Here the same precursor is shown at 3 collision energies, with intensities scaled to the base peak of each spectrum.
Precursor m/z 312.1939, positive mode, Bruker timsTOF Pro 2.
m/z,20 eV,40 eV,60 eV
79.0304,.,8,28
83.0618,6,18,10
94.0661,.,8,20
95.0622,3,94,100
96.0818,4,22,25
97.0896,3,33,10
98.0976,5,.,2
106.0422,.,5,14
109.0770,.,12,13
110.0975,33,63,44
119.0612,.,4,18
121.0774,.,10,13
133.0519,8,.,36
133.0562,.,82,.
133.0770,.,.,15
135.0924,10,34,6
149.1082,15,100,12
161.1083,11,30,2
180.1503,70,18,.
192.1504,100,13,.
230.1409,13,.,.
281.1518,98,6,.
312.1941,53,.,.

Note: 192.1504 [C11H18N3+] is the top peak at low CE, replaced by 95.0622 [C5H7N2+] once the energy is high.
Adduct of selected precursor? [M+H]+. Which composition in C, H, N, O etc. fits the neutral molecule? C16H21N7. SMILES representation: CN1CCCC(CNc2nccnc2C#N)C1c1ccnn1C.
